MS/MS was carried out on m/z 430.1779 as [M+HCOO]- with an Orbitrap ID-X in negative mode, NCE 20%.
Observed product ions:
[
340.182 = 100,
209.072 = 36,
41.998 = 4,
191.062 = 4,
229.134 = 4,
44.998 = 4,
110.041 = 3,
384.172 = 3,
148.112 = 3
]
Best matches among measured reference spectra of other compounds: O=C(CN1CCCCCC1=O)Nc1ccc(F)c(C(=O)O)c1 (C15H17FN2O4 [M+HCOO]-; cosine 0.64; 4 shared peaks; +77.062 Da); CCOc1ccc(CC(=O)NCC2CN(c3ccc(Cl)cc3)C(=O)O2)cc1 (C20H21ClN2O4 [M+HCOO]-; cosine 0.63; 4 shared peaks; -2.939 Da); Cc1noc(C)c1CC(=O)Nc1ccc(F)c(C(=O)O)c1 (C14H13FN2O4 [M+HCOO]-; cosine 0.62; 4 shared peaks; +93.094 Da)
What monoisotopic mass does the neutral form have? 385.1802
Which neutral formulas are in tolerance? C9H24F5N9S (+0.4 ppm), C21H24FN3O3 (-1.2 ppm), C16H33ClFN3S2 (+2.2 ppm), C21H27ClF3N (+3.3 ppm); 38 CHNOPSFCl formulas within 5 ppm
Formula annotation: C21H24FN3O3
Any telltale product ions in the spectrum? 41.998 = cyanate
Please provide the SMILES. CC(C)(C)c1ccc(NC(=O)NCC2CN(c3ccc(F)cc3)C(=O)O2)cc1
